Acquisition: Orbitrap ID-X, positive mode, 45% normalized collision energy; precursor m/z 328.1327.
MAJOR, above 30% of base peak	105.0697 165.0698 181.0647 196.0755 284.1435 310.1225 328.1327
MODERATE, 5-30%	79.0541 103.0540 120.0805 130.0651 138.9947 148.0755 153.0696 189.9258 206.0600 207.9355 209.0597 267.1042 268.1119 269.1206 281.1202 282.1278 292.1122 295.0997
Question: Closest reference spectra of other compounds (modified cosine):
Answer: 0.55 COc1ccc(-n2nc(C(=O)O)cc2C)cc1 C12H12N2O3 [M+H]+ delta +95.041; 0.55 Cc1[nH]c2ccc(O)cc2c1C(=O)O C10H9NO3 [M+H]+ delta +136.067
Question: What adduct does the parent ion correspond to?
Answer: [M+H]+
Question: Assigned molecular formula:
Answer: C22H17NO2
Question: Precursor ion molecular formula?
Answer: C22H18NO2+
Question: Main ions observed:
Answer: 284.1435 C21H18N+, 196.0755 C13H10NO+, 105.0697 C8H9+
Question: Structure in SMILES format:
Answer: Cc1ccc(-n2c(=O)c3ccccc3c3ccccc3c2=O)c(C)c1
